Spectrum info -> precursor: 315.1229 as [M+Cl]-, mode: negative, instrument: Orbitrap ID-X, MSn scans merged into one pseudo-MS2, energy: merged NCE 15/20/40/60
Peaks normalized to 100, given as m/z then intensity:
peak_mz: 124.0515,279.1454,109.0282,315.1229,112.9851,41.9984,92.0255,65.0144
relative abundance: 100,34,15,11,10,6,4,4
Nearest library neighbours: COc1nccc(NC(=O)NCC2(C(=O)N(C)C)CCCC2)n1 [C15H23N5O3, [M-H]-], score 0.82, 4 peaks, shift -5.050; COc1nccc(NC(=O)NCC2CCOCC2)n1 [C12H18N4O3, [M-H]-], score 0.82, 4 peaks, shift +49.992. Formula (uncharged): C13H20N4O3. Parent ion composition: C13H20ClN4O3-. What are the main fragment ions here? 279.1454 C13H19N4O3-, 124.0515 C5H6N3O-, 92.0255 C4H2N3-, 65.0144 C3HN2-, 41.9984 CNO-. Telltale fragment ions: 41.9984 = cyanate. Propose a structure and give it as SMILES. COc1nccc(NC(=O)NC2CCOC(C)(C)C2)n1.
